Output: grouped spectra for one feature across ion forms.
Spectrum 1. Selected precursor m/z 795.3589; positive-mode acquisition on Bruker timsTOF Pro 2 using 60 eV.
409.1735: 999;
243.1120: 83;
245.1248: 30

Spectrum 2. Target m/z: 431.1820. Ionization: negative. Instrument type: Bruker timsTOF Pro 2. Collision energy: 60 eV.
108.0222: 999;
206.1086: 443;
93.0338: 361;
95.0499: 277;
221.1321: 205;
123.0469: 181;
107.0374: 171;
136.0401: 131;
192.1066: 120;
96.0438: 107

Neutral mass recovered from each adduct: 386.1848 from 795.3589 as [2M+Na]+; 386.1838 from 431.1820 as [M+HCOO]-.
1. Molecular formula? C21H26N2O5
2. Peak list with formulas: from the [M+HCOO]- precursor, 123.0469 C7H7O2-, 108.0222 C6H4O2-, 107.0374 C6H5NO-, 95.0499 C6H7O-, 93.0338 C6H5O-
3. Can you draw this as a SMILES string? c1ccc(OC)c(OCC(=O)N2CCC(NC(=O)c3cc(C)oc3C)CC2)c1
